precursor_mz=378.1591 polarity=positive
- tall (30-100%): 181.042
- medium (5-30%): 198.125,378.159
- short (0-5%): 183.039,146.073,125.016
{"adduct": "[M+H]+", "formula": "C19H24ClN3O3", "fragments": "198.125 C9H16N3O2+, 181.042 C10H10ClO+", "groups": "amide; benzene ring; aryl chloride", "smiles": "CC(C)(C)c1noc(CCC(=O)NC2CCCOc3cc(Cl)ccc32)n1", "instrument": "Bruker timsTOF Pro 2", "collision_energy": "20 eV", "ccs": "198.0"}
